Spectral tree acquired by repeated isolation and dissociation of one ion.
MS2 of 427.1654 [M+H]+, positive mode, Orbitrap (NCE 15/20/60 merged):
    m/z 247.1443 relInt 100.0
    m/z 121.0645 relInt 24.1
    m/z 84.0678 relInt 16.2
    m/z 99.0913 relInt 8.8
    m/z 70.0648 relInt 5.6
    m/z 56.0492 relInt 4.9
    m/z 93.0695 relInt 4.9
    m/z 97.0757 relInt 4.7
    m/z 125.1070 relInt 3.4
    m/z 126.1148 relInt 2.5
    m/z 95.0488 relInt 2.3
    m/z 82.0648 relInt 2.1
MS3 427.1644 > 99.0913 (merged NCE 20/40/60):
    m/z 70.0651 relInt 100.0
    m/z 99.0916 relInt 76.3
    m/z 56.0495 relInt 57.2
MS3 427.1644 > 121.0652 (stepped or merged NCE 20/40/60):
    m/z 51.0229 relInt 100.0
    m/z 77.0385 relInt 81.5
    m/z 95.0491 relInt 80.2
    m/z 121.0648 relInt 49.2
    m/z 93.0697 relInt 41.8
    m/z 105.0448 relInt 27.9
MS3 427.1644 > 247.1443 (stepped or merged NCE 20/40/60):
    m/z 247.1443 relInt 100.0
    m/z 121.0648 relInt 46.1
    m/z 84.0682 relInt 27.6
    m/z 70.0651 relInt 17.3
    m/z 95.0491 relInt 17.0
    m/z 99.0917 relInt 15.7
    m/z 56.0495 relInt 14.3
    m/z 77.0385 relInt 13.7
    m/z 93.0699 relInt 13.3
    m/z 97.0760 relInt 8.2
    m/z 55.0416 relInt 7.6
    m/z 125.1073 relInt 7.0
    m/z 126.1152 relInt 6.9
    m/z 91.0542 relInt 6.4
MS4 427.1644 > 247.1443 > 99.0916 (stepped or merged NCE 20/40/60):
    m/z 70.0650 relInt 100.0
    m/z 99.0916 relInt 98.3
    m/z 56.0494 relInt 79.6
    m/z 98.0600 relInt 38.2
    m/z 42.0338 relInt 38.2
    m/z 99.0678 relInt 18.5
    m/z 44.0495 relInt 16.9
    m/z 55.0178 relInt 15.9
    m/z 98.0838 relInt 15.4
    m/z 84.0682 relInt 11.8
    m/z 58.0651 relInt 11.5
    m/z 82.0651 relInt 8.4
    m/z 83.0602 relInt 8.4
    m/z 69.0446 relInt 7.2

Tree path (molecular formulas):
C21H24ClN6O2+ -(C16H13ClN4O2)-> C5H11N2+
C21H24ClN6O2+ -(C13H15ClN6O)-> C8H9O+
C21H24ClN6O2+ -(C7H5ClN4)-> C14H19N2O2+ -(C9H8O2)-> C5H11N2+
1. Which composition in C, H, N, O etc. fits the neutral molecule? C21H23ClN6O2
2. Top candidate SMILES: CC(Oc1ccccc1)C(=O)N1CCN(Cc2nnnn2-c2ccc(Cl)cc2)CC1
